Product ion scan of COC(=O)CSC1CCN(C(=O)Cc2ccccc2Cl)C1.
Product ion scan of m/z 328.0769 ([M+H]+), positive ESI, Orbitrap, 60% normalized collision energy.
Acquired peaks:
BEGIN PEAKS
mz[65.0382] = 55;
mz[68.0491] = 40;
mz[70.0647] = 353;
mz[87.0259] = 23;
mz[99.0259] = 65;
mz[116.0524] = 34;
mz[125.0148] = 999
END PEAKS
